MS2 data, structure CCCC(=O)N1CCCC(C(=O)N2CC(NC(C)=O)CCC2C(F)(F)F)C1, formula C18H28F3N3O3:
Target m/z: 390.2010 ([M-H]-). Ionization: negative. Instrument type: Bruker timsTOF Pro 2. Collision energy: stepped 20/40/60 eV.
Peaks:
- Abundant (> 30 %): 288.172 [C16H22N3O2-]; 308.177 [C16H23FN3O2-]; 390.202 [C18H27F3N3O3-]
- Less abundant (5–30 %): 189.104; 261.162; 271.126 [C13H17F2N2O2-]; 330.184 [C18H24N3O3-]; 370.196 [C18H26F2N3O3-]
CCS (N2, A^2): 188.2
